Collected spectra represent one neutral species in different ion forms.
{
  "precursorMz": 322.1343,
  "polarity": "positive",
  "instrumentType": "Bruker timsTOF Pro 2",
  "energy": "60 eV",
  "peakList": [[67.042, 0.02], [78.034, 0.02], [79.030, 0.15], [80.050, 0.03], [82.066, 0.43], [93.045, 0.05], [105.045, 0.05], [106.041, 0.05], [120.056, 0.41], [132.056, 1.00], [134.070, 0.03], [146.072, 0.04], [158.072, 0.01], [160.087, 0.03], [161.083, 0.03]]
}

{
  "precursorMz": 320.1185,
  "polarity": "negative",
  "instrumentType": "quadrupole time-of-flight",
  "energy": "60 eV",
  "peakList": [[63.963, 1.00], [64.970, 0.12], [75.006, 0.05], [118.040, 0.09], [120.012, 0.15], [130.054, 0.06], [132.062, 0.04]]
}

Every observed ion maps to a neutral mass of 321.1270 from 322.1343 as [M+H]+, 321.1258 from 320.1185 as [M-H]-.
Formula: C14H19N5O2S
Fragments: from the [M+H]+ precursor, 146.072 C8H8N3+, 132.056 C7H6N3+, 120.056 C6H6N3+, 82.066 C5H8N+, 80.050 C5H6N+
Smiles: O=S(=O)(NC1CC1)C1CCN(Cc2cnc3cnccn23)C1
